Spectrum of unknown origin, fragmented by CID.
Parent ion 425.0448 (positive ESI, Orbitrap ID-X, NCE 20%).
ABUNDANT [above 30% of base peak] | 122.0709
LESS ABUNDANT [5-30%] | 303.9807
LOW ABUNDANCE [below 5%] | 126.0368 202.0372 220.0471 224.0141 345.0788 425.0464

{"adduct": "[M]+", "precursor_ion": "C12H19N4O7P2S+", "fragments": "303.9807 C6H12NO7P2S+, 122.0709 C6H8N3+", "formula": "C12H19N4O7P2S+", "class": "Pyrimidines and pyrimidine derivatives", "np_class": "Alkaloids; Nicotinic acid alkaloids", "groups": "aniline nitrogen, phosphate, thiazole, pyrimidine", "name": "thiamine diphosphate", "smiles": "Cc1ncc(C[n+]2csc(CCOP(=O)(O)OP(=O)(O)O)c2C)c(N)n1"}
